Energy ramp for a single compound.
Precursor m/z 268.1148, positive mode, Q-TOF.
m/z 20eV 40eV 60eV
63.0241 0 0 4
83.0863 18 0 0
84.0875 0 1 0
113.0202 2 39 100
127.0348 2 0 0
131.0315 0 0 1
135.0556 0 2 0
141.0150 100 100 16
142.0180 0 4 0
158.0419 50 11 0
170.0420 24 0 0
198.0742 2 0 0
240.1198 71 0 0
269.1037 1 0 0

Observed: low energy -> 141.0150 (C7H3F2O+) base peak; high energy -> 113.0202 (C6H3F2+) base peak.
Adduct: [M+H-H2O]+
Fragments: 240.1198 C13H16F2NO+; 170.0420 C8H6F2NO+; 158.0419 C7H6F2NO+; 141.0150 C7H3F2O+; 113.0202 C6H3F2+; 83.0863 C6H11+
Formula: C14H17F2NO3
Smiles: CCC(CC)(CNC(=O)c1cc(F)cc(F)c1)C(=O)O
Name: 2-{[(3,5-difluorophenyl)formamido]methyl}-2-ethylbutanoic acid
